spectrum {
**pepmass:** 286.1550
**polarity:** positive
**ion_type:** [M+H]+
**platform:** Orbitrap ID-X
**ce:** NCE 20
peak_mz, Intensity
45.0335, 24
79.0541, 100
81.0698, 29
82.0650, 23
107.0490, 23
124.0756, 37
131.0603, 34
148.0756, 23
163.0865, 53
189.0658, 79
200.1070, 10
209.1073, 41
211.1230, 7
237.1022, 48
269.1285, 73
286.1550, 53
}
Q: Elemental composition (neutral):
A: C16H19N3O2
Q: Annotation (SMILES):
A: COCc1ccc(-c2noc(C3CC(N)C4CC34)n2)cc1
